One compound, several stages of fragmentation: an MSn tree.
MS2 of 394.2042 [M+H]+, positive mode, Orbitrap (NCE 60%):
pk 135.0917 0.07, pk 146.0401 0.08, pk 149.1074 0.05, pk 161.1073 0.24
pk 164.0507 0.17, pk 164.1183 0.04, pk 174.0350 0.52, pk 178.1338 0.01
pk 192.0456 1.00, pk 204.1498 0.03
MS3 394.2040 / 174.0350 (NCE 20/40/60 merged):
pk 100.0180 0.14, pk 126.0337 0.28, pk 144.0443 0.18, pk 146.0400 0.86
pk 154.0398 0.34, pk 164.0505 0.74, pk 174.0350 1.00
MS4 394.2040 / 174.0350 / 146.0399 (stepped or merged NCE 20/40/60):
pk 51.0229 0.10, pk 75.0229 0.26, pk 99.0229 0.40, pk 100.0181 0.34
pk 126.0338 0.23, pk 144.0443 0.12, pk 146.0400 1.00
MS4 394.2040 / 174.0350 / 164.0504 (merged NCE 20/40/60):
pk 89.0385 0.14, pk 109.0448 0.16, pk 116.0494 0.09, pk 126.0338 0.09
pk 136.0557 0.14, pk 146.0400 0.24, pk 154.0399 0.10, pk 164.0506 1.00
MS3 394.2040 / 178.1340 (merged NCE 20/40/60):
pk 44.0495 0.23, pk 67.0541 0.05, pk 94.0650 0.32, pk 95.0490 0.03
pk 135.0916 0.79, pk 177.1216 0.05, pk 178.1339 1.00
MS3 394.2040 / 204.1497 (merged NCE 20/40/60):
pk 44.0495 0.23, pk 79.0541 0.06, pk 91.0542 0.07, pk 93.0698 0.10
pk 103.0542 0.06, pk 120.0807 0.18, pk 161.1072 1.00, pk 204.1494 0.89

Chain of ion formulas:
C22H25FN5O+, minus C12H20N4 gives C10H5FNO+, minus CO gives C9H5FN+
C22H25FN5O+, minus C12H9FN2O gives C10H16N3+
C22H25FN5O+, minus C10H7FN2O gives C12H18N3+
{"formula": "C22H24FN5O", "smiles": "Cc1nc(C2CCN(C(=O)c3cc(F)cc4cccnc34)CC2)c2n1CCNC2"}
